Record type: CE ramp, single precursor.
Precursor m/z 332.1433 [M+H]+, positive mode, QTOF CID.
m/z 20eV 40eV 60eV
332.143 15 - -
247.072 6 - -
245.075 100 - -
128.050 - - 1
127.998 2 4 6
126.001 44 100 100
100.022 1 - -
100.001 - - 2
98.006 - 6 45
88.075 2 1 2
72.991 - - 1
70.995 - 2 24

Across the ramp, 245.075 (C13H13N2OS+) is the base peak at the low end and 126.001 (C5H4NOS+) at the high end.
Propose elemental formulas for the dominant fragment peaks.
245.075 C13H13N2OS+, 126.001 C5H4NOS+, 98.006 C4H4NS+
Write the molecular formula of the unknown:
C17H21N3O2S
Connectivity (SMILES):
Cc1ncsc1C(=O)NCC(c1ccccc1)N1CCOCC1
